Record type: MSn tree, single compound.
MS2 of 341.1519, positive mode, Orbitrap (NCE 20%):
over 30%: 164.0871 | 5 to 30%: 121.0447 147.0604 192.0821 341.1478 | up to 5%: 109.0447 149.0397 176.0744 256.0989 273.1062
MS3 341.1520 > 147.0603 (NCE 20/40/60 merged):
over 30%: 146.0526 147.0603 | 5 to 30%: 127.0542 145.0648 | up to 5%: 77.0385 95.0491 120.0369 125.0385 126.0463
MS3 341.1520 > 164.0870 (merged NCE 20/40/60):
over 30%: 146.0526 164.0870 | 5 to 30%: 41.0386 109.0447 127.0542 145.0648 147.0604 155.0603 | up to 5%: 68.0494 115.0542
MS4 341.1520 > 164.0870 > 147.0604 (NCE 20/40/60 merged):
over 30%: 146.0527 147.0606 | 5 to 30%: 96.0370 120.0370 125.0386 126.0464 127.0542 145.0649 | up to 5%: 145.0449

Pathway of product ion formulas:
C17H18FN6O+ -(C7H7N5O)-> C10H11FN+ -(H3N)-> C10H8F+
- which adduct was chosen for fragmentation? [M+H]+
- Assigned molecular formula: C17H17FN6O
- SMILES: c1(F)ccc(C(C(=O)NC2CC2)n2cc(-c3cnn(C)c3)nn2)cc1
